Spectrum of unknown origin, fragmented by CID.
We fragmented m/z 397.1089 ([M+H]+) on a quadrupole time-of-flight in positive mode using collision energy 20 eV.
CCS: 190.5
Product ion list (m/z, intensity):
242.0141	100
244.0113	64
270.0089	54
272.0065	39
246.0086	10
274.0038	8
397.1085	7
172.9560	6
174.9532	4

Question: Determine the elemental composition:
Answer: C19H22Cl2N2O3
Question: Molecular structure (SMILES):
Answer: O=C(C1CCCN1C(=O)c1cc(Cl)ccc1Cl)N1CCOC2(CCC2)C1
